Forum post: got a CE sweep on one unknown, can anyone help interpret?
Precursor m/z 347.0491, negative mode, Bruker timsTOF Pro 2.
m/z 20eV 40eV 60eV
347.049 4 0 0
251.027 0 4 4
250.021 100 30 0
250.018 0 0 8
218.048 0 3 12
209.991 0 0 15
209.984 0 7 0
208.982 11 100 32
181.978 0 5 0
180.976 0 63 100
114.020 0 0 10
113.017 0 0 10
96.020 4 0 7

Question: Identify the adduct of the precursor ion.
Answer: [M-H]-
Question: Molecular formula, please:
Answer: C14H13ClN6OS
Question: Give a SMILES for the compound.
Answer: C=CCn1c(SCc2nc(=O)[nH][nH]2)nnc1-c1cccc(Cl)c1
